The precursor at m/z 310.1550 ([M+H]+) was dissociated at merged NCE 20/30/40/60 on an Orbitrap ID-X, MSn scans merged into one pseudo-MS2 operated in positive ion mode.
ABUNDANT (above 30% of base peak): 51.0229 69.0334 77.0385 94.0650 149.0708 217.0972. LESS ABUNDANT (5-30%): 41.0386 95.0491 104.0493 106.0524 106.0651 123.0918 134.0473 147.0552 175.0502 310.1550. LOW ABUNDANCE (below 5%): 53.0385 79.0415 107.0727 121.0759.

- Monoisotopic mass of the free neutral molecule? 309.1477
- Neutral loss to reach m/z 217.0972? C6H7N
- Suggest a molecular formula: C18H19N3O2
- What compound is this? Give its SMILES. Cc1c(NC(=O)Nc2ccccc2)cccc1NC(=O)C1CC1
